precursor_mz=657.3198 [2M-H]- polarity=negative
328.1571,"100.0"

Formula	C16H24FNO5
Instrument	Bruker timsTOF Pro 2
Collision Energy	20 eV
Ccs	267.5
